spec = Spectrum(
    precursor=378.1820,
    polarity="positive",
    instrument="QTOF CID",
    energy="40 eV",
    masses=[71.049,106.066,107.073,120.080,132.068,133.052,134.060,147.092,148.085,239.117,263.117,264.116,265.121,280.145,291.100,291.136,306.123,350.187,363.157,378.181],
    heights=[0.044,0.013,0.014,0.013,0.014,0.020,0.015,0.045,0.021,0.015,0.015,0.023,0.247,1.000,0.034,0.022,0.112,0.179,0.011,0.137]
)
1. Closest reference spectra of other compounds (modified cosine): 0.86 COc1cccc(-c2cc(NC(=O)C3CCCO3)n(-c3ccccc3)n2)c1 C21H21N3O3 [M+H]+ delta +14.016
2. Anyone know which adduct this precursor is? [M+H]+
3. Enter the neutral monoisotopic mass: 377.1739
4. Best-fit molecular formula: C22H23N3O3
5. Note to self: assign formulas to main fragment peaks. 350.187 C21H24N3O2+, 306.123 C18H16N3O2+, 280.145 C17H18N3O+
6. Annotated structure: COc1ccccc1-c1cc(NC(=O)C2CCCO2)n(-c2ccc(C)cc2)n1
